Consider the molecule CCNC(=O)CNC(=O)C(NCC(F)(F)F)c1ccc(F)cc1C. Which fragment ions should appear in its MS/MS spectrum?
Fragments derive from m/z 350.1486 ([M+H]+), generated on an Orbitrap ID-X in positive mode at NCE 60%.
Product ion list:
- Mz:150.0709 | I:100
- Mz:121.0444 | I:50
- Mz:123.0601 | I:33
- Mz:148.0554 | I:25
- Mz:135.0475 | I:8
- Mz:133.0444 | I:6
- Mz:46.0650 | I:4
- Mz:149.0394 | I:3
- Mz:110.0209 | I:3
- Mz:178.0661 | I:3
- Mz:129.0444 | I:2
